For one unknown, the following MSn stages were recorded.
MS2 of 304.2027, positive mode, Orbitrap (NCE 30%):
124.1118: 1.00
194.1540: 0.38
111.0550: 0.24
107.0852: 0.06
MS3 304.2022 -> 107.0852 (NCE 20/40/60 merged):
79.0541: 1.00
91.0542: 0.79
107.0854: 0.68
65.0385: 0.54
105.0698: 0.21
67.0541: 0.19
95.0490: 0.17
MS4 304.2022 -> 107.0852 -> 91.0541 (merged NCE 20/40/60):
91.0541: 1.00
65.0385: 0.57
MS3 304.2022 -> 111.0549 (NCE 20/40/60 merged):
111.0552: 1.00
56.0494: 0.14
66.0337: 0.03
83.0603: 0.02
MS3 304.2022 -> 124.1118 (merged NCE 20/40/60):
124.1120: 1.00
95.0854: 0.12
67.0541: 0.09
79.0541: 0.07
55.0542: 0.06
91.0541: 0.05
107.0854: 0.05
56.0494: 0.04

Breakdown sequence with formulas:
C17H26N3O2+ -(C9H15N3O2)-> C8H11+ -(CH4)-> C7H7+
C17H26N3O2+ -(C12H19NO)-> C5H7N2O+
C17H26N3O2+ -(C9H12N2O2)-> C8H14N+
1. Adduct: [M+H]+
2. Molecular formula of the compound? C17H25N3O2
3. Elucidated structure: Cc1cnc(OCC23CCCC2CN(C(=O)C(C)C)C3)nc1
